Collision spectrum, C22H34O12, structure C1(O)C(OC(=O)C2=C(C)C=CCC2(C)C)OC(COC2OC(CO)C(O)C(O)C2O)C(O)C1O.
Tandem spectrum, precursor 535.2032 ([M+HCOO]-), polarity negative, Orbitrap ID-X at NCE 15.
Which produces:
{"peakList": [[89.024,0.05,"C3H5O3-"],[119.035,0.05,"C4H7O4-"],[125.024,0.04,"C6H5O3-"],[165.092,0.60,"C10H13O2-"],[179.056,0.10,"C6H11O6-"],[221.065,0.05,"C8H13O7-"],[323.097,1.00,"C12H19O10-"],[489.197,0.52,"C22H33O12-"]]}
